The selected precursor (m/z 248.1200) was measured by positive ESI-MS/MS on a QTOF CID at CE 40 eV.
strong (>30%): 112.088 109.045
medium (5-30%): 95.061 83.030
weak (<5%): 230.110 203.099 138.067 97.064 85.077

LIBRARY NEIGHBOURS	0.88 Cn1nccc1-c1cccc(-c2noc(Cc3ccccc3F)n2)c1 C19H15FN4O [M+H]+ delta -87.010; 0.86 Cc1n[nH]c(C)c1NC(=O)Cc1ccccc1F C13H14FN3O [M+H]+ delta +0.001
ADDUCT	[M+H]+
NEUTRAL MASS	247.1121
FORMULA	C13H14FN3O
FRAGMENTS	112.088 C5H10N3+, 109.045 C7H6F+, 95.061 C5H7N2+
DIAGNOSTIC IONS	109.045 = fluorobenzyl
GROUPS	amide, benzene ring, pyrazole, aryl fluoride
SMILES	Cc1n[nH]c(NC(=O)Cc2cccc(F)c2)c1C
NAME	N-(3,4-dimethyl-1H-pyrazol-5-yl)-2-(3-fluorophenyl)acetamide
